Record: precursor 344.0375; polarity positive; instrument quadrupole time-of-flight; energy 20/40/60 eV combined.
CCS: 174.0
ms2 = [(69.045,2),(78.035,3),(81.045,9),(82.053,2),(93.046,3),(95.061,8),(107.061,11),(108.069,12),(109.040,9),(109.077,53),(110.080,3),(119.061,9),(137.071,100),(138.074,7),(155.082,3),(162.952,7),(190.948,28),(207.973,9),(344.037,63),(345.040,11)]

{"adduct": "[M+H]+", "formula": "C14H12Cl2FN3O2", "smiles": "O=C(NC1(c2ncc[nH]2)CCOC1)c1cc(F)c(Cl)cc1Cl"}
